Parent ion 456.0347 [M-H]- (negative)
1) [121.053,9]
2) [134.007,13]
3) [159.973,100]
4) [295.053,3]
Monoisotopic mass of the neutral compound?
457.0419
Write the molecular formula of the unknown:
C22H17Cl2N3O2S
What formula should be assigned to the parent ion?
C22H16Cl2N3O2S-
Molecule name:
diflapolin
Please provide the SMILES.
Cc1cc(OCc2nc3ccccc3s2)ccc1NC(=O)Nc1ccc(Cl)c(Cl)c1
Instrument:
Orbitrap ID-X
Energy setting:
NCE 20%
